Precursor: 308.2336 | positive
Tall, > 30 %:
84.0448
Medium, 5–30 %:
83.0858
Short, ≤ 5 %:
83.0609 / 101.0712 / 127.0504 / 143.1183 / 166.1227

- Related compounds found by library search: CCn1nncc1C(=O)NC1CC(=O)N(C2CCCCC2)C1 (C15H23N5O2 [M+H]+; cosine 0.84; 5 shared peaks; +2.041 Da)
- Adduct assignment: [M+H]+
- Determine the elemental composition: C17H29N3O2
- Hydrogen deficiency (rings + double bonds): 5
- State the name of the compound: 1-cyclohexyl-3-(1-cyclohexyl-5-oxopyrrolidin-3-yl)urea
- Structural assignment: O=C(NC1CCCCC1)NC1CC(=O)N(C2CCCCC2)C1
- MS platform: Bruker timsTOF Pro 2
- Energy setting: 60 eV
- Collision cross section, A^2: 181.4
